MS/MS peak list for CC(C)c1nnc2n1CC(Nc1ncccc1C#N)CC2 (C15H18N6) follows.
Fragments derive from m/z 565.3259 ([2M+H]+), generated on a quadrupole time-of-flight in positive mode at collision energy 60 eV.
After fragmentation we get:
Dominant, 30-100%:
164.119,283.168
Intermediate, 5-30%:
132.056
Minor, 0-5%:
95.061,120.057,122.072,138.103
